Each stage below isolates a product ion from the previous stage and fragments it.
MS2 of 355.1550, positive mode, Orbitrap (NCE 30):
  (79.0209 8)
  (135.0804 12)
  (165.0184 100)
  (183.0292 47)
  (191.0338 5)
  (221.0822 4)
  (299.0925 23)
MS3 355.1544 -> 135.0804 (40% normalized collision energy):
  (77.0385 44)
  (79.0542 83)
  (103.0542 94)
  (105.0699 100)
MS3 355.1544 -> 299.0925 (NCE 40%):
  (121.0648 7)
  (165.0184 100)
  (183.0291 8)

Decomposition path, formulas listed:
C21H23O5+ -(C12H12O4)-> C9H11O+
C21H23O5+ -(C4H8)-> C17H15O5+
- Which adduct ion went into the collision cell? [M+H]+
- Best-fit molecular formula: C21H22O5
- Name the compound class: Flavans
- Top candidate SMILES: COc1ccc(C2CC(=O)c3c(cc(O)c(CC=C(C)C)c3O)O2)cc1
